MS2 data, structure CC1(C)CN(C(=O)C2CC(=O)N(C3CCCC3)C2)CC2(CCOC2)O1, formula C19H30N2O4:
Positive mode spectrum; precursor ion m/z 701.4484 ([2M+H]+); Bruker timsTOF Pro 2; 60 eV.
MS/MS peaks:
83.050;23
98.097;100
154.124;10
254.139;69
265.156;10
283.166;51
333.217;10
351.228;92
Ion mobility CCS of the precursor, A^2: 265.4
